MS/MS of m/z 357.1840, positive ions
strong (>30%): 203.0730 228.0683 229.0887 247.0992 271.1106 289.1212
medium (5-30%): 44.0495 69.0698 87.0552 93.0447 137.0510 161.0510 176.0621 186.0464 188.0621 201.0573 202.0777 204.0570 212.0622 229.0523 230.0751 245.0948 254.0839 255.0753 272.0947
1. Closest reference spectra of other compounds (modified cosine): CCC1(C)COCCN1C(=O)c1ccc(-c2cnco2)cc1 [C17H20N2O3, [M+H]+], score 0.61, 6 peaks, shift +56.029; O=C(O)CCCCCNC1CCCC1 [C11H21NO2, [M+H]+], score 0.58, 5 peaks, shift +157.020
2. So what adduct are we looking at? [M+H]+
3. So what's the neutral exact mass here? 356.1761
4. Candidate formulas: C17H28N2O4S (-0.7 ppm), C18H21FN6O (+1.8 ppm), C17H34ClFS2 (-2.0 ppm), C18H29FN2S2 (+3.1 ppm), C18H24N6S (-4.5 ppm); 30 CHNOPSFCl formulas within 5 ppm
5. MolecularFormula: C18H21FN6O
6. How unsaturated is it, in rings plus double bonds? 11
7. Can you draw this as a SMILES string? OCCNc1nc(NC2CCCC2)nc2c1cnn2-c1ccc(F)cc1
8. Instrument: Orbitrap ID-X
9. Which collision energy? NCE 60
